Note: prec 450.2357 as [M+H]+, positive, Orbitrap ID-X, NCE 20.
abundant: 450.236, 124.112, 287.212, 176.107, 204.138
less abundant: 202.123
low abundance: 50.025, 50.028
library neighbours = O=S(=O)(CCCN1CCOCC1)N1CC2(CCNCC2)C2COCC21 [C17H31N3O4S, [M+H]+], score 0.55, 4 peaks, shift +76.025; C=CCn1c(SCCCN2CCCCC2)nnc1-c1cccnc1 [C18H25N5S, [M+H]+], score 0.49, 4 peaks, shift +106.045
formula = C24H30F3N3O2
fragments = 287.212 C18H27N2O+, 204.138 C13H18NO+, 202.123 C13H16NO+, 176.107 C11H14NO+, 124.112 C8H14N+
smiles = FC(F)(F)c1ccc(OC2CCN(C3CCN(CCOc4ccccc4)CC3)CC2)nc1
